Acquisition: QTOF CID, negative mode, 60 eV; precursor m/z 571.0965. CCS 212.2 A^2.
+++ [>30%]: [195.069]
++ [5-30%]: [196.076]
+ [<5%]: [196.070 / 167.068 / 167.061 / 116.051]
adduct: [2M-H]-
formula: C13H10N4O2S
precursor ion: C26H19N8O4S2-
fragments: 195.069 C11H7N4-
smiles: O=C(O)CSc1ccc2nnc(-c3ccccc3)n2n1
